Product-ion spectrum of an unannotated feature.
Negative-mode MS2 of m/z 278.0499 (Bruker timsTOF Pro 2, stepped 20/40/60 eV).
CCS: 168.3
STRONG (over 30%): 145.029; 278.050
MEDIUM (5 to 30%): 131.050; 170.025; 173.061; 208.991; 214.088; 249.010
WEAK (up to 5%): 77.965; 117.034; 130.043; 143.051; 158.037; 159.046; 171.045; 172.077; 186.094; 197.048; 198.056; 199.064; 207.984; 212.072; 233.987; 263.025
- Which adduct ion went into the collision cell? [M-H]-
- What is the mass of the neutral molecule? 279.0565
- Elemental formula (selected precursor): C13H12NO4S-
- Assign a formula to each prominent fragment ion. 249.010 C11H7NO4S-, 233.987 C10H4NO4S-, 208.991 C9H5O4S-, 145.029 C9H5O2-, 117.034 C8H5O-
- State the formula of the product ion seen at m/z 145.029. C9H5O2-
- Loss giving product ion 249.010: C2H5
- What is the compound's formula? C13H13NO4S
- Ring/double-bond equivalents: 8
- Notes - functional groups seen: sulfonamide; benzene ring
- Please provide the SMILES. N(C1(C)CC1)S(=O)(=O)c1ccc2oc(=O)ccc2c1
